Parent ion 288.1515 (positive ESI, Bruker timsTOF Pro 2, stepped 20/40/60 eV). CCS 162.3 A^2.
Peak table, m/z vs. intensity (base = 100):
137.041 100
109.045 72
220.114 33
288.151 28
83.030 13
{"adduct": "[M+H]+", "formula": "C16H18FN3O", "groups": "amide; benzene ring; piperidine; pyrazole; aryl fluoride", "smiles": "Cc1ccc(F)cc1C(=O)N1CCCC(n2cccn2)C1"}
